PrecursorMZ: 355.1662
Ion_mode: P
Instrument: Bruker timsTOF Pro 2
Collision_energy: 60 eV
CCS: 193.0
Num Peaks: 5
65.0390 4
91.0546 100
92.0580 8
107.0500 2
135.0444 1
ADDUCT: [M+H]+
FORMULA: C20H22N2O4
PRECURSOR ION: C20H23N2O4+
FRAGMENTS: 91.0546 C7H7+
DIAGNOSTIC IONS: 91.0546 = benzyl/tropylium
GROUPS: carboxylic acid; amide; tertiary amine; benzene ring; morpholine
NAME: 4-{[(4-benzylmorpholin-2-yl)formamido]methyl}benzoic acid
SMILES: O=C(O)c1ccc(CNC(=O)C2CN(Cc3ccccc3)CCO2)cc1
